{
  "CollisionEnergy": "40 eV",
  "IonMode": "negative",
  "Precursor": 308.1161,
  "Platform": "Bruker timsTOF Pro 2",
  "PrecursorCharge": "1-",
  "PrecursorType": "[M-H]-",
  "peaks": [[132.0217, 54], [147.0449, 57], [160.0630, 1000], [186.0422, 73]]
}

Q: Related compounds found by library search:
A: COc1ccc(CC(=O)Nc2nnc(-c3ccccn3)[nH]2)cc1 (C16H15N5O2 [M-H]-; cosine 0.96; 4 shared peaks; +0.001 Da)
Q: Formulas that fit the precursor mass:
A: C13H24FNO2S2 (+0.4 ppm), C16H15N5O2 (+2.6 ppm), C10H17F2N5O4 (-4.8 ppm), C11H21FN3O4P (-6.5 ppm), C11H13F2N9 (-9.1 ppm); 32 CHNOPSFCl formulas within 10 ppm
Q: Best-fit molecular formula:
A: C16H15N5O2
Q: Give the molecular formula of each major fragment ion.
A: 186.0422 C8H4N5O-; 160.0630 C7H6N5-; 147.0449 C9H7O2-
Q: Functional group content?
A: amide; methoxy; benzene ring; pyridine
Q: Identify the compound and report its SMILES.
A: COc1cccc(CC(=O)Nc2nnc(-c3ccccn3)[nH]2)c1
Q: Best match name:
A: 2-(3-methoxyphenyl)-N-[5-(pyridin-2-yl)-4H-1,2,4-triazol-3-yl]acetamide
